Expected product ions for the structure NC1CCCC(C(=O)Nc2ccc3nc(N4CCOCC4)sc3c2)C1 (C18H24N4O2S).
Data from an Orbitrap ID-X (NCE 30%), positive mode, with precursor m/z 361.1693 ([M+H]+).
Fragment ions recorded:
strong (>30%): 234.0697 [C11H12N3OS+] 236.0853 [C11H14N3OS+] 344.1427 [C18H22N3O2S+]
medium (5-30%): 126.0911 [C7H12NO+] 262.0646 [C12H12N3O2S+] 361.1693 [C18H25N4O2S+]
weak (<5%): 83.0854 [C6H11+]
